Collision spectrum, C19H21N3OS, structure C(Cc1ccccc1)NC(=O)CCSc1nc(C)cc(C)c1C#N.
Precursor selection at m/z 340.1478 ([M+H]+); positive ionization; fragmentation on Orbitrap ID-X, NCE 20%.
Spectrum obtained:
strong (>30%): 165.048 176.107
medium (5-30%): 105.070 122.096 340.148
